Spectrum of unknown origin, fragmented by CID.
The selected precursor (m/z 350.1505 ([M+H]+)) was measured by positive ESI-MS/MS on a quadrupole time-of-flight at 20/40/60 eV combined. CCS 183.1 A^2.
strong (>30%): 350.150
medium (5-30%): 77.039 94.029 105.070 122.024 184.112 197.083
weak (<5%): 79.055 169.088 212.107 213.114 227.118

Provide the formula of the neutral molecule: C20H19N3O3
Can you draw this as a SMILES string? c1cc(CNC(=O)c2cc[nH]c(=O)c2)cc(Oc2cccc(C)c2C)n1
